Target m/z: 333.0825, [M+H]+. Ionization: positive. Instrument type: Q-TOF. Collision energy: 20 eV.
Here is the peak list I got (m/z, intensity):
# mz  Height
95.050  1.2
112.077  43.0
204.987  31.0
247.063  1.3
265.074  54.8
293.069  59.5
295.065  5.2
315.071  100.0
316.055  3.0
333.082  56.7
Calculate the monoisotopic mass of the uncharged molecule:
332.0739
State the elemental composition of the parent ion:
C14H16ClF2N2O3+
Which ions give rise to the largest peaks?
316.055 C14H13ClF2NO3+, 315.071 C14H14ClF2N2O2+, 293.069 C14H14ClN2O3+, 204.987 C8H4ClF2O2+, 112.077 C6H10NO+
Which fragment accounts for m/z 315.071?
C14H14ClF2N2O2+
Determine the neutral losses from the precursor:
H3N (ammonia) to 316.055, H2O (water) to 315.071
Q: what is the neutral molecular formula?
C14H15ClF2N2O3
Anyone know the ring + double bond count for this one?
7
Which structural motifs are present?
amide; lactam; benzene ring; aryl chloride
SMILES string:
O=C1CCCC(CNC(=O)c2cc(Cl)ccc2OC(F)F)N1
